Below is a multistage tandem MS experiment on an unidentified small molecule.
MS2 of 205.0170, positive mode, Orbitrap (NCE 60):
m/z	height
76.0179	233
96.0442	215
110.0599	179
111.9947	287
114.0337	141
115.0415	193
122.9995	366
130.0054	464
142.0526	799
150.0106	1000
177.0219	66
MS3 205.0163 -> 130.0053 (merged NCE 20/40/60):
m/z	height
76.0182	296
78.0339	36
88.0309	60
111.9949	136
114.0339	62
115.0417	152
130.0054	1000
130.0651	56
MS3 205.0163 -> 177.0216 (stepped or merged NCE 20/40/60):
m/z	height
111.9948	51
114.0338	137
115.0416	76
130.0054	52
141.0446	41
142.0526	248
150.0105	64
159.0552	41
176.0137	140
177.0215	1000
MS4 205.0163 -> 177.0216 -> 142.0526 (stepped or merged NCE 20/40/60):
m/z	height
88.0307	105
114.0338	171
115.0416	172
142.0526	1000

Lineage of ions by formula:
C10H6ClN2O+ -(CO)-> C9H6ClN2+ -(Cl)-> C9H6N2+
ADDUCT	[M+H-H2O]+
FORMULA	C10H7ClN2O2
SMILES	O=C(O)c1cccn1-c1ncccc1Cl
